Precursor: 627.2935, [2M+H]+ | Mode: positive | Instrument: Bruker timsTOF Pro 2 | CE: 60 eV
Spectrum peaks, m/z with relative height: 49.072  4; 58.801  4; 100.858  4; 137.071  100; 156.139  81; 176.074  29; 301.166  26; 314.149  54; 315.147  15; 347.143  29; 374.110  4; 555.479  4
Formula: C17H19N3O3
Precursor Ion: C34H39N6O6+
Fragments: 314.149 C17H20N3O3+; 137.071 C7H9N2O+
Smiles: Cc1nn(C)c(C)c1C(=O)N1Cc2ccccc2CC1C(=O)O
Name: 2-(1,3,5-trimethyl-1H-pyrazole-4-carbonyl)-1,2,3,4-tetrahydroisoquinoline-3-carboxylic acid
